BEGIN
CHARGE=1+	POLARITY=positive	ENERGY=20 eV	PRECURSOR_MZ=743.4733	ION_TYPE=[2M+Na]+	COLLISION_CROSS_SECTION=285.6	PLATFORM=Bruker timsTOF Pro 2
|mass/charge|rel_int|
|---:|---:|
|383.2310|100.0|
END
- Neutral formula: C21H32N2O3
- Formula, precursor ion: C42H64N4NaO6+
